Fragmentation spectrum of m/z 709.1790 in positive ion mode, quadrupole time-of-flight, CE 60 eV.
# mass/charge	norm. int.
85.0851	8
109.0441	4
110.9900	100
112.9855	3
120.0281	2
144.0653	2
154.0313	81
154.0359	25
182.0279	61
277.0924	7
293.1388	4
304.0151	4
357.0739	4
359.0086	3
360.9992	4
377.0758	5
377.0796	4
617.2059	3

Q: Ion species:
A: [2M+H]+
Q: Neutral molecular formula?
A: C16H16F2N2O3S
Q: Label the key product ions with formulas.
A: 110.9900 C5H3OS+, 109.0441 C7H6F+
Q: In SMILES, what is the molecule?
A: CN(CC(=O)NCc1cccc(OC(F)F)c1)C(=O)c1cccs1
